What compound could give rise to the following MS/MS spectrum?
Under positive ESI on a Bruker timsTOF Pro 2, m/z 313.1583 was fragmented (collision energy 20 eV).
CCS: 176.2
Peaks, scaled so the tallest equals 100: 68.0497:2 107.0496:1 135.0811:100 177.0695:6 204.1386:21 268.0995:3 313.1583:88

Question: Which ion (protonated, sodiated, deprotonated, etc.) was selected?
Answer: [M+H]+
Question: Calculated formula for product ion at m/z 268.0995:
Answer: C13H18NO3S+
Question: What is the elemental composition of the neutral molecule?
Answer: C15H24N2O3S
Question: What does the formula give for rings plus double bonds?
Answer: 5
Question: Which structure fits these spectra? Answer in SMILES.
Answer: CCNS(=O)(=O)C1CCN(Cc2cccc(OCC)c2)C1
